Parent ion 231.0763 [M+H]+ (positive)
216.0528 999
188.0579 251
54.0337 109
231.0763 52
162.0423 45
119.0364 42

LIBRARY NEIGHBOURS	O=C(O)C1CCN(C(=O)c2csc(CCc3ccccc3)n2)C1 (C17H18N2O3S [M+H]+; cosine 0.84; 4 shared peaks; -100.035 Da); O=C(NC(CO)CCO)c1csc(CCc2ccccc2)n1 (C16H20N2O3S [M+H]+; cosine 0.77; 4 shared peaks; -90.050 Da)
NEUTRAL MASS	230.0691
FORMULA	C12H10N2O3
FRAGMENTS	216.0528 C11H8N2O3+, 188.0579 C10H8N2O2+
NEUTRAL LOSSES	CH3 (a methyl radical) to 216.0528
SMILES	COc1ccccc1-c1ncc(C(=O)O)cn1
INSTRUMENT	Orbitrap ID-X
COLLISION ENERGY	NCE 45%
